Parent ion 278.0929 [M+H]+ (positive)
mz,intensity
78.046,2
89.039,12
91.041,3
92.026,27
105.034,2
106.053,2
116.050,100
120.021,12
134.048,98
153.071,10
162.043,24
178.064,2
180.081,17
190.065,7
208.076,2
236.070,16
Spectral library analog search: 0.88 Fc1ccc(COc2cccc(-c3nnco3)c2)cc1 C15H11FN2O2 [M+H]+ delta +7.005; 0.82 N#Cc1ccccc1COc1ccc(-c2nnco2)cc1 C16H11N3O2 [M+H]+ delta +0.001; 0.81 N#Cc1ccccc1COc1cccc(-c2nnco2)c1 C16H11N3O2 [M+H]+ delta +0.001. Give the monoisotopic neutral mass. 277.0851. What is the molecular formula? C16H11N3O2. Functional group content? nitrile; benzene ring. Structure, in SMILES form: c1ccc(OCc2ccc(C#N)cc2)cc1-c1nnco1. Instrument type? Bruker timsTOF Pro 2. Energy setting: 40 eV. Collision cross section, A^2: 170.2.
